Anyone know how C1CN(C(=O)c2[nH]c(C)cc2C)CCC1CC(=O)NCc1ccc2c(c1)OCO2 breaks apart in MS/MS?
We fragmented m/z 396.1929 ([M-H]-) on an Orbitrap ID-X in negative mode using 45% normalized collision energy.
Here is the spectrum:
275.1399 100 C15H19N2O3-
137.0715 45 C7H9N2O-
124.0765 3 C7H10NO-
121.0291 6 C7H5O2-
94.0655 7 C6H8N-
41.9980 8 CNO-
